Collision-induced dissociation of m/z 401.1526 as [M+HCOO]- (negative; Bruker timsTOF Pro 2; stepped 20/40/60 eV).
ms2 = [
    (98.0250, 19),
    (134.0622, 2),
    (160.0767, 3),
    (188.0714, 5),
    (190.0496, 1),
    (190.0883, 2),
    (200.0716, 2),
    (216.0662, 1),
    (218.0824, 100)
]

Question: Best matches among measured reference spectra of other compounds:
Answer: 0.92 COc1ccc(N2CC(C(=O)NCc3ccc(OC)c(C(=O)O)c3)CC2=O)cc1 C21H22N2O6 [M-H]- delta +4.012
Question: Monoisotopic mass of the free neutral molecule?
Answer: 356.1536
Question: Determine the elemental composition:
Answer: C20H21FN2O3
Question: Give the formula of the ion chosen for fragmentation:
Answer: C21H22FN2O5-
Question: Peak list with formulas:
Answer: 218.0824 C12H12NO3-; 188.0714 C11H10NO2-; 98.0250 C4H4NO2-
Question: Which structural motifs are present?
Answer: amide; lactam; alcohol; benzene ring; aryl fluoride
Question: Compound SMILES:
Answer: Cc1ccc(N2CC(C(=O)NCc3cccc(CO)c3)CC2=O)c(F)c1
Question: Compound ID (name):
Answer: 1-(2-fluoro-4-methylphenyl)-N-{[3-(hydroxymethyl)phenyl]methyl}-5-oxopyrrolidine-3-carboxamide
